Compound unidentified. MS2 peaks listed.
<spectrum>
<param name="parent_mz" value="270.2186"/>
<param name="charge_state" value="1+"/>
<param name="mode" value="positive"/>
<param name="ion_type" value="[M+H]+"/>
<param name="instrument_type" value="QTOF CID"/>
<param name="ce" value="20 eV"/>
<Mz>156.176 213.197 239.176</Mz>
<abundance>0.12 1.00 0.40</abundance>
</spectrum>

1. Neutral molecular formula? C14H27N3O2
2. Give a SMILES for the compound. CCC1(CC)CCCN(C(=O)CNC(=O)NC)CC1
